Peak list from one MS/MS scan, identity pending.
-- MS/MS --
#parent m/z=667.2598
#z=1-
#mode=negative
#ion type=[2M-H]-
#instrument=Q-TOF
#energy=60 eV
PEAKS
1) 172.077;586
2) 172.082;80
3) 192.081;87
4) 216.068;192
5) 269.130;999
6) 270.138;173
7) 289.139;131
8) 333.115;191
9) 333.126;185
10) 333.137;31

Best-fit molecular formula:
C17H19FN2O4
Compound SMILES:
O=C(O)c1ccc(NC(=O)C2CCCN(C(=O)C3CC3)C2)c(F)c1
